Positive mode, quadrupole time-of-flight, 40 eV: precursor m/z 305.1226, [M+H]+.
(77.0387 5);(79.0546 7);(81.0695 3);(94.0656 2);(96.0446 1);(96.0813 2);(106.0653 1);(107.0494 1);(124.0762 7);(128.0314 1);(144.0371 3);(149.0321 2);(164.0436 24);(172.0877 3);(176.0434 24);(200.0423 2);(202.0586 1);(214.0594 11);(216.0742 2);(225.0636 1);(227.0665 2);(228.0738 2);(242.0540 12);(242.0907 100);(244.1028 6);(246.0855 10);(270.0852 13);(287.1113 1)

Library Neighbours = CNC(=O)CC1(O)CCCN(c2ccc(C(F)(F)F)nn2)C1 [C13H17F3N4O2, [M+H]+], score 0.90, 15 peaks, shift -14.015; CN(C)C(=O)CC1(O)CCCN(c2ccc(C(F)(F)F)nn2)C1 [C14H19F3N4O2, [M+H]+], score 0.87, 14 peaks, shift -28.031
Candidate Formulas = C12H15F3N4O2 (+2.0 ppm), C10H21FO9 (-5.4 ppm), C11H19F3O6 (+6.4 ppm); 42 CHNOPSFCl formulas within 10 ppm
Formula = C12H15F3N4O2
Name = 2-{3-hydroxy-1-[6-(trifluoromethyl)pyridazin-3-yl]piperidin-3-yl}acetamide
Smiles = NC(=O)CC1(O)CCCN(c2ccc(C(F)(F)F)nn2)C1
